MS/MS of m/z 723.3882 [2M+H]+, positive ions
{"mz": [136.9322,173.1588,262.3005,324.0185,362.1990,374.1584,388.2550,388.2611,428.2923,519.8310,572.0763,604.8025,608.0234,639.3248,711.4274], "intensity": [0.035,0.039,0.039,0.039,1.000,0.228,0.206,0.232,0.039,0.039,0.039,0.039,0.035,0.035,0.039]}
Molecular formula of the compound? C21H23N5O
Can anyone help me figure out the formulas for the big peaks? 362.1990 C21H24N5O+
Ring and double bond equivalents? 13
Instrument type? Bruker timsTOF Pro 2
CE: 20 eV
Collision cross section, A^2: 262.5
